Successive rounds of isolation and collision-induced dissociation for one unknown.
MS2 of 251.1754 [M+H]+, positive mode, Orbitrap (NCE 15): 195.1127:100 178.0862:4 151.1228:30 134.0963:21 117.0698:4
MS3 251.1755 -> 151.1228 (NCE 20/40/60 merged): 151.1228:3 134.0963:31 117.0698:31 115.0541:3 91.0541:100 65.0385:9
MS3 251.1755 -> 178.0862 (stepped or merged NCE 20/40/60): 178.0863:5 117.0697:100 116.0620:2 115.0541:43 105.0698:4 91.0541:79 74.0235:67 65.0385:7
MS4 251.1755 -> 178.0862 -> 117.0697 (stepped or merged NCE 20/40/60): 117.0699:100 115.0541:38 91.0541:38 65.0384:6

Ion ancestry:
C14H23N2O2+ -(C5H8O2)-> C9H15N2+
C14H23N2O2+ -(C4H11N)-> C10H12NO2+ -(CH3NO2)-> C9H9+
1. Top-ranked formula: C14H22N2O2
2. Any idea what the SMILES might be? CC(C)(C)OC(=O)NCC(N)Cc1ccccc1
